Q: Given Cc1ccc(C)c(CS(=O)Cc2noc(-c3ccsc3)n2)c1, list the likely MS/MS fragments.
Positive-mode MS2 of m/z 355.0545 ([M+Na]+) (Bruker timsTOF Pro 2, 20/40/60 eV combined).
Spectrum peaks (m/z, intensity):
faint, 0-5%: 234.961 [C7H4N2NaO2S2+] | moderate, 5-30%: 190.043 [C9H11NaOS+] 237.964 | intense, 30-100%: 235.969 [C7H5N2NaO2S2+] 355.055 [C16H16N2NaO2S2+]
Collision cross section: 177.4
